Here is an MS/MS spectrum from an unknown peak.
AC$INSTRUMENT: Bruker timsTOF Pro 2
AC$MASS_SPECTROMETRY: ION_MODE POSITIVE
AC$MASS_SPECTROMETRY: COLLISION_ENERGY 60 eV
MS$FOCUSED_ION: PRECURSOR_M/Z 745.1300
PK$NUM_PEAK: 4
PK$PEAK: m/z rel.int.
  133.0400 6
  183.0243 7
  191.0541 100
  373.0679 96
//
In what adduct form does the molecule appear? [2M+H]+
Formula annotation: C13H11F3N6O2S
Structure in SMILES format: O=S(=O)(c1c[nH]c2ncccc12)N1CCn2c(nnc2C(F)(F)F)C1
